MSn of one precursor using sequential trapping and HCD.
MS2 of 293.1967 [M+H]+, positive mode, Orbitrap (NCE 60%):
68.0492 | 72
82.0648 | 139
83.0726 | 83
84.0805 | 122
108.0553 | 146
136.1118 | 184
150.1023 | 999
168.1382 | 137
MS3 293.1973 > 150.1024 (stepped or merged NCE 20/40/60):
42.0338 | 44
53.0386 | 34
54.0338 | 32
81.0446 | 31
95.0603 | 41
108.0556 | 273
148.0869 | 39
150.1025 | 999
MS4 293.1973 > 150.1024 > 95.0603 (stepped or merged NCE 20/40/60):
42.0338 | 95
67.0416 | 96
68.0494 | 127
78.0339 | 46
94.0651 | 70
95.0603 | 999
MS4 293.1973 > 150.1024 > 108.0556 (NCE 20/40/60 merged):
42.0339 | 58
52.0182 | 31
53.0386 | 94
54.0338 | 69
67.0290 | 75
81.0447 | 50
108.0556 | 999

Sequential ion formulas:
C15H25N4O2+ -(C7H13NO2)-> C8H12N3+ -(C3H5N)-> C5H7N2+
C15H25N4O2+ -(C7H13NO2)-> C8H12N3+ -(C3H6)-> C5H6N3+
formula: C15H24N4O2
name: 3-methoxy-1'-(1-methyl-1H-pyrazol-4-yl)-[1,3'-bipiperidin]-2'-one
smiles: COC1CCCN(C2CCCN(c3cnn(C)c3)C2=O)C1
